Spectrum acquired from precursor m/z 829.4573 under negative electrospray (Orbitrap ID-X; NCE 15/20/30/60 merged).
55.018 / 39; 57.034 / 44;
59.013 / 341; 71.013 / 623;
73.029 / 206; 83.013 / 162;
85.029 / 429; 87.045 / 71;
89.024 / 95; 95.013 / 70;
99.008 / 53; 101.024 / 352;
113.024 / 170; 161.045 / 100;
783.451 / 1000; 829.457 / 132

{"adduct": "[M+HCOO]-", "formula": "C41H68O14", "name": "Astragaloside III", "smiles": "CC(C)(O)C1CCC(C)(C2C(O)CC3(C)C4CC(O)C5C(C)(C)C(OC6OCC(O)C(O)C6OC6OC(CO)C(O)C(O)C6O)CCC56CC46CCC23C)O1", "main_genus": "Astragalus"}
